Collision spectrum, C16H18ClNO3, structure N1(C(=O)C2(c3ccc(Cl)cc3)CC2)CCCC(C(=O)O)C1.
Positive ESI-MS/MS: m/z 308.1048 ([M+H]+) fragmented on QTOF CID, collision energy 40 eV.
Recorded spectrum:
strong (>30%): 115.0547 116.0624 151.0315
medium (5-30%): 84.0810
weak (<5%): 125.0152
